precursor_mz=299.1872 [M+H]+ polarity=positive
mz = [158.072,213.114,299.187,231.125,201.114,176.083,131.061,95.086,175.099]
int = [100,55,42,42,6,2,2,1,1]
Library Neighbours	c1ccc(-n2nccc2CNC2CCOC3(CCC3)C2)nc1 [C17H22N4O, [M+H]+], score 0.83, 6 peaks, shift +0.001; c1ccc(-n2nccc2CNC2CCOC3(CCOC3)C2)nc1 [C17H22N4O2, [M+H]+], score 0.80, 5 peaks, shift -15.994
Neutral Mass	298.1794
Candidate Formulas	C17H22N4O (+1.9 ppm), C13H27FO6 (+2.5 ppm), C16H26O5 (+6.4 ppm), C10H27N4O4P (+9.8 ppm); 18 CHNOPSFCl formulas within 10 ppm
Formula	C17H22N4O
Groups	secondary amine, pyridine, pyrazole
Smiles	c1ccc(-n2nccc2CNC2CCOC(C3CC3)C2)nc1
Instrument	Bruker timsTOF Pro 2
Collision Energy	20 eV
Ccs	171.4
